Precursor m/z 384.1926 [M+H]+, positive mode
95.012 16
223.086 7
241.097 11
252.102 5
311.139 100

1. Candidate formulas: C14H22F5N7 (-0.9 ppm), C22H21N7 (-1.4 ppm), C13H27ClFN7O3 (+1.4 ppm), C21H25N3O4 (+2.1 ppm), C11H23F6N7O (-3.9 ppm); 33 CHNOPSFCl formulas within 5 ppm
2. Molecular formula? C21H25N3O4
3. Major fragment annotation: 311.139 C18H19N2O3+, 241.097 C14H13N2O2+, 95.012 C5H3O2+
4. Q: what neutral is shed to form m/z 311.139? C3H7NO
5. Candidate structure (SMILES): CCCC(=O)Nc1ccc2c(c1)CN(C(=O)c1ccco1)C(C(=O)N(C)C)C2
6. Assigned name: 7-BUTANAMIDO-2-(FURAN-2-CARBONYL)-N,N-DIMETHYL-1,2,3,4-TETRAHYDROISOQUINOLINE-3-CARBOXAMIDE
7. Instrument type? Orbitrap ID-X
8. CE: NCE 30%
